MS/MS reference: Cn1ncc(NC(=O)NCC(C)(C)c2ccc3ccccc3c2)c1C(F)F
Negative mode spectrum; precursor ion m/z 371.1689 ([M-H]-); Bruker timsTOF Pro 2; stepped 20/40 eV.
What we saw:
mz	Rel. Int.	Ion
124.0520	8	C5H6N3O-
126.0449	7
126.0494	16
134.0360	6	C6H4N3O-
146.0528	21	C5H6F2N3-
248.0790	100
275.0941	8
331.1580	15	C20H19N4O-
332.1611	8
371.1698	17	C20H21F2N4O-
